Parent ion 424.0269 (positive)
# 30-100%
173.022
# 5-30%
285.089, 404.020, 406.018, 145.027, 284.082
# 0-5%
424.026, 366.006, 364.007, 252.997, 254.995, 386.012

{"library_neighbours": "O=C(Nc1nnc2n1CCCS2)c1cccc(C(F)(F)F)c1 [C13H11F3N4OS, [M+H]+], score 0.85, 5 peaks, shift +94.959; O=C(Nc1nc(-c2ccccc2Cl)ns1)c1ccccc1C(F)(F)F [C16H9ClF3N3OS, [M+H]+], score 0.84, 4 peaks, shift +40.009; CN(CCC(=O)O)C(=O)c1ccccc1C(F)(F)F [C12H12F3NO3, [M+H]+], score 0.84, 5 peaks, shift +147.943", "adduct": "[M+H]+", "neutral_mass": "423.0194", "formula": "C18H13BrF3N3O", "groups": "amide, benzene ring, pyrazole, trifluoromethyl, aryl bromide", "smiles": "Cc1cc(NC(=O)c2ccccc2C(F)(F)F)n(-c2cccc(Br)c2)n1", "instrument": "Bruker timsTOF Pro 2", "collision_energy": "40 eV", "ccs": "182.8"}
